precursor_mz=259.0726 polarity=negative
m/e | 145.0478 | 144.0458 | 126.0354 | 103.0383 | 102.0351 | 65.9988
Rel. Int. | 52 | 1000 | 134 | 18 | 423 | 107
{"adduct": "[M-H]-", "neutral_mass": "260.0797", "candidate_formulas": "C13H12N2O4 (+0.7 ppm), C11H14F2N2OS (+1.5 ppm), C8H13ClN6O2 (+3.9 ppm); 27 CHNOPSFCl formulas within 10 ppm", "formula": "C13H12N2O4", "precursor_ion": "C13H11N2O4-", "fragments": "144.0458 C9H6NO-, 126.0354 C9H4N-, 65.9988 C3NO-", "smiles": "CC(NC(=O)c1cc(-c2ccccc2)on1)C(=O)O", "instrument": "Bruker timsTOF Pro 2", "collision_energy": "40 eV", "ccs": "235.4"}
